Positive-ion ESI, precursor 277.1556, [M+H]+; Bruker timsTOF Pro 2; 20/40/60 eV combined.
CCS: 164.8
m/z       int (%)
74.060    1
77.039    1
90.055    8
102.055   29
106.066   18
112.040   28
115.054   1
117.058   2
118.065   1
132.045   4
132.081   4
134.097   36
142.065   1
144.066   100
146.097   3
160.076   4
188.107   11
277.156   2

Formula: C15H20N2O3
Smiles: COCC(=O)NCCC(=O)N1CCCc2ccccc21
